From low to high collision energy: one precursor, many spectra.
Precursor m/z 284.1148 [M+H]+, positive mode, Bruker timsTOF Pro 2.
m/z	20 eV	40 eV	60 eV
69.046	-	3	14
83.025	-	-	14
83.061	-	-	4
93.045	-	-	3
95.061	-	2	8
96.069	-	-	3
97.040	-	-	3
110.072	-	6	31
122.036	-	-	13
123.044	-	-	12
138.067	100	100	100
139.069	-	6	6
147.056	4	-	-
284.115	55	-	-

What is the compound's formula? C14H13N5O2
Identify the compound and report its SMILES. Cc1cc(NC(=O)c2cc(-c3cccnc3)on2)n(C)n1
